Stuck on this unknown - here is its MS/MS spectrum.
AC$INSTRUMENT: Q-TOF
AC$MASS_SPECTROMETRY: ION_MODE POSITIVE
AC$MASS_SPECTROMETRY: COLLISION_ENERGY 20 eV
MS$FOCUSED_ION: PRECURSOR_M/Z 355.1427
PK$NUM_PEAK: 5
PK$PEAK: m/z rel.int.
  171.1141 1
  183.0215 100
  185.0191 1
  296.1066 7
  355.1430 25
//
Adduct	[M+H]+
Neutral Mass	354.1346
Precursor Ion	C17H24ClN2O4+
Fragments	296.1066 C15H19ClNO3+, 183.0215 C9H8ClO2+
Formula	C17H23ClN2O4
Rdbe	7
Smiles	CNC(=O)C1(COC)CCCN1Cc1cc2c(cc1Cl)OCCO2
